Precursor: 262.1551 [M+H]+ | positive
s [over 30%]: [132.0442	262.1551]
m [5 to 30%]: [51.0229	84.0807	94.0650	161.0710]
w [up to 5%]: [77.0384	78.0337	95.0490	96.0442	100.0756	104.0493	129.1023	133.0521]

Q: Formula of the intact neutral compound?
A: C14H19N3O2
Q: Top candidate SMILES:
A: CN1CCC(O)(CNCc2cc3cnccc3o2)C1
Q: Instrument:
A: Orbitrap ID-X, MSn scans merged into one pseudo-MS2
Q: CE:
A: NCE 20/30/40/60 merged
